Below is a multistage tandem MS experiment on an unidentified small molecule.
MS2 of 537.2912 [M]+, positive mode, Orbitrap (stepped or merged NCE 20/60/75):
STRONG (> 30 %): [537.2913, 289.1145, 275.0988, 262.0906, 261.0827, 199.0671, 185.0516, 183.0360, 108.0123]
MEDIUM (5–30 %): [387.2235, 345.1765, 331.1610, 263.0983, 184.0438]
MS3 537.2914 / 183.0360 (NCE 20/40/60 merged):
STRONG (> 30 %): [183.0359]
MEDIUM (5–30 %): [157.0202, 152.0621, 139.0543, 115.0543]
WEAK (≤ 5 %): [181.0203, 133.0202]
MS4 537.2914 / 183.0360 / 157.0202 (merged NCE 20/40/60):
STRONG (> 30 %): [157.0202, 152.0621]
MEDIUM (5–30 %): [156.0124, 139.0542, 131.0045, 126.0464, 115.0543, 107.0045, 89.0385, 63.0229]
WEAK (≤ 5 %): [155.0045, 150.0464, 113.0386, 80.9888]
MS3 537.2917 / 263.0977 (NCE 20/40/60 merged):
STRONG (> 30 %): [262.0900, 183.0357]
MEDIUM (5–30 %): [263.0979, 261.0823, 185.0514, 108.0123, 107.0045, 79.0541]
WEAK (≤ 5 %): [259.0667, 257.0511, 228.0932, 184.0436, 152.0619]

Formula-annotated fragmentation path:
C36H42O2P+, minus C24H34O2 gives C12H8P+, minus C2H2 gives C10H6P+
C36H42O2P+, minus C18H26O2 gives C18H16P+
Q: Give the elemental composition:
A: C36H42O2P+
Q: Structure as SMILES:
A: CC1=C(C)C(=O)C(CCCCCCCCCC[P+](c2ccccc2)(c2ccccc2)c2ccccc2)=CC1=O
Q: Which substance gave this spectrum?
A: SKQ-1 ion
